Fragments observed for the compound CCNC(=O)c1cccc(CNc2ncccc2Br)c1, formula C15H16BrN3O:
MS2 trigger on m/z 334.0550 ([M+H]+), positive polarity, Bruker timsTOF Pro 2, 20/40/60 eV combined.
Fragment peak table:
strong (>30%): 91.055 119.050 162.092 288.998 334.056
medium (5-30%): 154.066 155.073 155.945 181.076 184.971 261.003
weak (<5%): 65.040 182.956
CCS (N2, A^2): 170.1
